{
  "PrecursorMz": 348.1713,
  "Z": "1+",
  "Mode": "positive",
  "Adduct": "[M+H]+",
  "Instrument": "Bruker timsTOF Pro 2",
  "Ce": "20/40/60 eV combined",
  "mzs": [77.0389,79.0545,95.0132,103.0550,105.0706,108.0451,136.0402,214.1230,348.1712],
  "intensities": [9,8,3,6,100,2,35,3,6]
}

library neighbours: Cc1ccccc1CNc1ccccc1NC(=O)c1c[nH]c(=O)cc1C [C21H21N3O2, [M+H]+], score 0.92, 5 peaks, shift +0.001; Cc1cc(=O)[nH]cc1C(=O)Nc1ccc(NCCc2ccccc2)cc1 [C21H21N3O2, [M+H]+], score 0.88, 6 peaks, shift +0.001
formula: C21H21N3O2
fragments: 136.0402 C7H6NO2+; 105.0706 C8H9+; 77.0389 C6H5+
smiles: Cc1ccccc1CNc1ccccc1NC(=O)c1ccc(=O)n(C)c1
